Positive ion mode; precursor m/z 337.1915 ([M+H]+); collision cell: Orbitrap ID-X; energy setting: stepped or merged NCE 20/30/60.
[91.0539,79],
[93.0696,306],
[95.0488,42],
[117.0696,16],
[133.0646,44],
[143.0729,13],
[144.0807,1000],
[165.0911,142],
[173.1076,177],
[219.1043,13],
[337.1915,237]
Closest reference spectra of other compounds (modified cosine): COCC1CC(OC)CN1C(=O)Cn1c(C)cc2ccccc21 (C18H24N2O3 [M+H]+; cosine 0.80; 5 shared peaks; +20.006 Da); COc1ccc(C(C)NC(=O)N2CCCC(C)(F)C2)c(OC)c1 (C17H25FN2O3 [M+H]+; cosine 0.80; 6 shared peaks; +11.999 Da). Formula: C21H24N2O2. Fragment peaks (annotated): 165.0911 C10H13O2+, 144.0807 C10H10N+, 93.0696 C7H9+, 91.0539 C7H7+. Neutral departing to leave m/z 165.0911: C11H12N2. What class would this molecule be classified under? Alkaloids and derivatives > Ibogan-type alkaloids. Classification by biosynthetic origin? Alkaloids > Tryptophan alkaloids > Iboga type. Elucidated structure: c12ccccc1c1c([nH]2)C2(C(=O)OC)CC3C=C(CC)C2N(CC1)C3. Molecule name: Catharanthine. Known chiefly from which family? Apocynaceae.
